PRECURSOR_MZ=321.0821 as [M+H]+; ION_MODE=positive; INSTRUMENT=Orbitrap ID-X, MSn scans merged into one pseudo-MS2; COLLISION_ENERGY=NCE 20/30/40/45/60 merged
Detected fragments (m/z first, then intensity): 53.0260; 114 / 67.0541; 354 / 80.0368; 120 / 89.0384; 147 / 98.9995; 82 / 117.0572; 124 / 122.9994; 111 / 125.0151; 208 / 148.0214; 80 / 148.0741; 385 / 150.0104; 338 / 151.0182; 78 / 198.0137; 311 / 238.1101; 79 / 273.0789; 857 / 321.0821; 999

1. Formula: C16H17ClN2OS
2. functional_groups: thioether; benzene ring; pyrimidine; aryl chloride
3. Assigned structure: CSc1nc2c(c(=O)n1-c1cccc(Cl)c1C)CCCC2
